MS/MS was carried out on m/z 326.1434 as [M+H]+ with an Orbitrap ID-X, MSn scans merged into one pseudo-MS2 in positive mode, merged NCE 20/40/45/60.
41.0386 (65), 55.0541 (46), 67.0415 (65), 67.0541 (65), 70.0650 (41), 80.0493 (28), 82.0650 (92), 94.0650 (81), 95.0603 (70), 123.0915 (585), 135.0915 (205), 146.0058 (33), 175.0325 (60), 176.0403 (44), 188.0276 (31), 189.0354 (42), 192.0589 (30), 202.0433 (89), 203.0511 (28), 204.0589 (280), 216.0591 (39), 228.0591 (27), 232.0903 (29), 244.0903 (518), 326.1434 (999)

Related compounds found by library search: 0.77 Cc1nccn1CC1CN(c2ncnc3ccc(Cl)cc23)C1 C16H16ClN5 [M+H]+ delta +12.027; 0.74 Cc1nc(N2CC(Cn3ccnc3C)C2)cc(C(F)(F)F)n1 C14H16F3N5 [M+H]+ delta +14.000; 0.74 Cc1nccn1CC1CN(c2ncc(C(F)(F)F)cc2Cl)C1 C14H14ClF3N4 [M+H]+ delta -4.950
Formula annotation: C17H19N5S
Give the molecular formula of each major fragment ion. 244.0903 C13H14N3S+, 204.0589 C10H10N3S+, 202.0433 C10H8N3S+, 135.0915 C8H11N2+, 123.0915 C7H11N2+
What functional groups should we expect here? thiophene; imidazole; pyrimidine
Which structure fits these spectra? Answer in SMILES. Cc1nccn1CC1CN(c2ncnc3sc4c(c23)CCC4)C1
